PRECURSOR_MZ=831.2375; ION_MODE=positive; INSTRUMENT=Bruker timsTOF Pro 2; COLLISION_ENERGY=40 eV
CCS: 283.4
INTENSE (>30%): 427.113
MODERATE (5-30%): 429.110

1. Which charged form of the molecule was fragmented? [2M+Na]+
2. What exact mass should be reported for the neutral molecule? 404.1228
3. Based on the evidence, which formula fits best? C20H24N2O3S2
